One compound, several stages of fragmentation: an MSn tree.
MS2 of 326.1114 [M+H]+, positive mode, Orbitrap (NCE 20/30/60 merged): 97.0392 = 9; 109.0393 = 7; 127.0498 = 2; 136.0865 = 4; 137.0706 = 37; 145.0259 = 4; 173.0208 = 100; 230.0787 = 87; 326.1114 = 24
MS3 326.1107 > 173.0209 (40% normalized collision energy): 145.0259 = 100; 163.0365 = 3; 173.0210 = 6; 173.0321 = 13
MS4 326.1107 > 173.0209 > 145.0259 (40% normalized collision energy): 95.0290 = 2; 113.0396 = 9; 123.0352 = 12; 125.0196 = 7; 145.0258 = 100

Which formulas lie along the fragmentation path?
C15H15F3N3O2+ -(C7H11N3O)-> C8H4F3O+ -(CO)-> C7H4F3+
formula: C15H14F3N3O2
smiles: O=C(NCCCn1ncccc1=O)c1ccc(C(F)(F)F)cc1
